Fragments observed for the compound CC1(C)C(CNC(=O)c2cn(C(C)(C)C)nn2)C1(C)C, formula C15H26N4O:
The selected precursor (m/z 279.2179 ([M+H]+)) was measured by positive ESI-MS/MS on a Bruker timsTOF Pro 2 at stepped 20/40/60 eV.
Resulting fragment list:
**Small (up to 5%)** 69.010,126.092
**Medium (5 to 30%)** 83.086 [C6H11+],97.040,109.102 [C8H13+],111.118 [C8H15+],112.113 [C7H14N+],113.046 [C3H5N4O+],169.109 [C7H13N4O+],181.109 [C8H13N4O+],195.150
**Large (over 30%)** 96.020 [C3H2N3O+],125.047 [C4H5N4O+],126.128 [C8H16N+],223.156 [C11H19N4O+],279.218 [C15H27N4O+]
